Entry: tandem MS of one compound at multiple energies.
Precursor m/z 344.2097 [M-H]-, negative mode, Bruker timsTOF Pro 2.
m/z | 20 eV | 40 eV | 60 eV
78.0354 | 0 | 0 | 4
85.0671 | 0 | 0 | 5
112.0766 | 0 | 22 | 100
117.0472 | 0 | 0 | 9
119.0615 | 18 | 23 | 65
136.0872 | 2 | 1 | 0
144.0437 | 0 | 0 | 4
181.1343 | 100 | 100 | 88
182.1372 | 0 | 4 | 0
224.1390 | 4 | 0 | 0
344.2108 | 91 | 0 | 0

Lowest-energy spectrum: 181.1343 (C10H17N2O-) on top. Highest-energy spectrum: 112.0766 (C6H10NO-) on top.
formula	C18H27N5O2
smiles	O=C(NCC1CC1)C1CCCN(C(=O)NC2CCCc3cn[nH]c32)C1
name	N3-(cyclopropylmethyl)-N1-(4,5,6,7-tetrahydro-1H-indazol-7-yl)piperidine-1,3-dicarboxamide
